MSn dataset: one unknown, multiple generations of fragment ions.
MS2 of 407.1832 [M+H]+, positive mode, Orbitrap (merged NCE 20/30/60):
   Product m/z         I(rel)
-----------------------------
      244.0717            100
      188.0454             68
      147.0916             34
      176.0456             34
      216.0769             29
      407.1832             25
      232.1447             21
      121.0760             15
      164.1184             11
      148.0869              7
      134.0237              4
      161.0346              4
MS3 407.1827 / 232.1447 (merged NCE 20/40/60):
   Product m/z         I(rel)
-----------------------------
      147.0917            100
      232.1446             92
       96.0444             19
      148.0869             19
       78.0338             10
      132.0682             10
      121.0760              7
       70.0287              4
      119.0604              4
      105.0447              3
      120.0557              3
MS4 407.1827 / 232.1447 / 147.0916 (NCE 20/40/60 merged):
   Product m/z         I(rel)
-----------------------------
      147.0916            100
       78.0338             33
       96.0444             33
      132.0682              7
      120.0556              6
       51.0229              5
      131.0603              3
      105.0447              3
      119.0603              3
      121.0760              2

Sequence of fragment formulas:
C21H23N6O3+, minus C8H5N3O2 gives C13H18N3O+, minus C4H7NO gives C9H11N2+
1. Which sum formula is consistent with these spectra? C21H22N6O3
2. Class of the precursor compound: Diazinanes / Piperazines
3. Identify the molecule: 7-{4-OXO-4-[4-(2-PYRIDYL)PIPERAZINO]BUTYL}FURO[2',3':4,5]PYRROLO[1,2-D][1,2,4]TRIAZIN-8(7H)-ONE
4. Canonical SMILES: O=C(CCCn1ncn2c(cc3occc32)c1=O)N1CCN(c2ccccn2)CC1
